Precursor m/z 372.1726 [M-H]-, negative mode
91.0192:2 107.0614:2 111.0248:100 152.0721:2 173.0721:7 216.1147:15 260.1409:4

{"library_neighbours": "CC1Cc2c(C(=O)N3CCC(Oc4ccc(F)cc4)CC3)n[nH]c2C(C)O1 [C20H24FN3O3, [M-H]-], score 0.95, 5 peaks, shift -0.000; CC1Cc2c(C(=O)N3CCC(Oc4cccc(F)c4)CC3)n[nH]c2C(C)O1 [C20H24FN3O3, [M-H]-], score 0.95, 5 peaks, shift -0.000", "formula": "C20H24FN3O3", "fragments": "216.1147 C12H14N3O-; 173.0721 C10H9N2O-; 111.0248 C6H4FO-", "name": "rac-1-[(5R,7S)-5,7-dimethyl-1H,4H,5H,7H-pyrano[3,4-c]pyrazole-3-carbonyl]-4-(2-fluorophenoxy)piperidine", "smiles": "CC1Cc2c(C(=O)N3CCC(Oc4ccccc4F)CC3)n[nH]c2C(C)O1", "instrument": "Bruker timsTOF Pro 2", "collision_energy": "40 eV", "ccs": "284.7"}
